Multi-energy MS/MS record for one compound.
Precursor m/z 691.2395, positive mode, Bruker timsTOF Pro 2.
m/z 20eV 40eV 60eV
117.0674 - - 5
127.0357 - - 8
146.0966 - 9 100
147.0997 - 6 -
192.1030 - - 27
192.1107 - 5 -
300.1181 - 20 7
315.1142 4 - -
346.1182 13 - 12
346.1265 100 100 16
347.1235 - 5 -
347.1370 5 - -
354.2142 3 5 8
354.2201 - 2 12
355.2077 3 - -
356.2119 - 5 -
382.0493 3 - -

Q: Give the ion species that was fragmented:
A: [2M+H]+
Q: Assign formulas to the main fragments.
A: 146.0966 C10H12N+
Q: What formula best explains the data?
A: C19H17F2NO3
Q: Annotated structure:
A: O=C(Cc1cc(F)ccc1F)N1CCC(C(=O)O)(c2ccccc2)C1
